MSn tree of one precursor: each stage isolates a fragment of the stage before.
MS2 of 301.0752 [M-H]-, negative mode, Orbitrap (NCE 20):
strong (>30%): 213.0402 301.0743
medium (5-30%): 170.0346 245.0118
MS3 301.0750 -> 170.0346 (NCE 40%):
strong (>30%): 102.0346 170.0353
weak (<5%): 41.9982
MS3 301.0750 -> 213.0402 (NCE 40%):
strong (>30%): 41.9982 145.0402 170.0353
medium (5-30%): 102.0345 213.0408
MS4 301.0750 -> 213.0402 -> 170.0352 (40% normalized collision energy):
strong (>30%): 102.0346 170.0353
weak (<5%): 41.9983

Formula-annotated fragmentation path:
C14H13N4O2S- -(C4H8S)-> C10H5N4O2- -(CHNO)-> C9H4N3O-
{"formula": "C14H14N4O2S", "smiles": "CCCCSc1nc(=O)c2nc3ccccc3c(=O)n2[nH]1"}
